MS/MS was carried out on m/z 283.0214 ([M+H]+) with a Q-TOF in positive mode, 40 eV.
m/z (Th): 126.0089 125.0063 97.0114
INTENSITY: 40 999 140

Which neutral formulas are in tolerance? C9H10ClF2N2O2P (+1.7 ppm), C11H10N2O3S2 (+3.0 ppm), C7H9F2N4O2PS (-3.8 ppm), C7H6F3N4O3P (+4.1 ppm), C6H10F4N2O2S2 (+7.6 ppm); 63 CHNOPSFCl formulas within 10 ppm
Identify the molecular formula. C11H10N2O3S2
Composition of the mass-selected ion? C11H11N2O3S2+
Functional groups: carboxylic acid; amide; thiophene; thiazole
Any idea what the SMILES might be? Cc1cscc1C(=O)NCc1nc(C(=O)O)cs1
